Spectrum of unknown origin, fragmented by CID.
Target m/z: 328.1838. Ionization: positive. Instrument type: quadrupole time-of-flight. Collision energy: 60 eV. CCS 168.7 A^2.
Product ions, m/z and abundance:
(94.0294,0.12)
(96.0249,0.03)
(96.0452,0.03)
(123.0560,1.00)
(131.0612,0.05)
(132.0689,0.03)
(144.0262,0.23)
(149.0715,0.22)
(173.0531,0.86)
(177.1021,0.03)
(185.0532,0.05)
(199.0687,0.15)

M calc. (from [M+H]+): 328.1838 - 1.0073 = 327.1765 Da
Within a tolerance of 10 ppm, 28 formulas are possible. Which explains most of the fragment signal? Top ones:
C11H21N9O3 -0.6 ppm, 99%
C16H23F2N3O2 +2.1 ppm, 100%
C16H26FN3OS -4.7 ppm, 100%
Candidate C16H23F2N3O2 preferred (+2.1 ppm, RDBE 6); candidates such as C16H26FN3OS achieve the same coverage only with more heteroatom kinds.
Top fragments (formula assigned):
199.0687 C9H9F2N2O+, loss of C7H15NO
185.0532 C8H7F2N2O+, loss of C8H17NO
177.1021 C10H13N2O+, loss of C6H11F2NO
173.0531 C7H7F2N2O+, loss of C9H17NO
149.0715 C8H9N2O+, loss of C8H15F2NO
144.0262 C6H4F2NO+, loss of C10H20N2O
Give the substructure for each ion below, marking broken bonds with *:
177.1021 *Oc1ccc(N2CCC(*)CC2)nc1
144.0262 *c1ccc(OC(F)F)cn1
All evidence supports C16H23F2N3O2 with the connectivity N1(c2ccc(OC(F)F)cn2)CCC(N2CCOC(C)C2)CC1.
Without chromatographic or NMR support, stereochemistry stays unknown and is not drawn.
